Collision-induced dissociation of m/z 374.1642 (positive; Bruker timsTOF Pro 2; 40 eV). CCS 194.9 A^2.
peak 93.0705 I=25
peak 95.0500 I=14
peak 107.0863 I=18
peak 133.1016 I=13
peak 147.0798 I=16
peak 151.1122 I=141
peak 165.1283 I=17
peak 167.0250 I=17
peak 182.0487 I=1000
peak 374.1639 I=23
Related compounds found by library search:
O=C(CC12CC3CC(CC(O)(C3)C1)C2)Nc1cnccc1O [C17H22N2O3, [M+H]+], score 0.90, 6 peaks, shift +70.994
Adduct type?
[M+H]+
Monoisotopic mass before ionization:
373.1557
Possible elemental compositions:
C10H27N7O4S2 (+0.9 ppm), C20H24ClN3O2 (+3.3 ppm), C14H23N5O7 (-7.6 ppm); 74 CHNOPSFCl formulas within 10 ppm
Candidate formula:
C20H24ClN3O2
Functional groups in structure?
amide, alcohol, benzene ring, imidazole, aryl chloride
Deduced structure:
Cn1c(NC(=O)CC23CC4CC(CC(O)(C4)C2)C3)nc2cc(Cl)ccc21
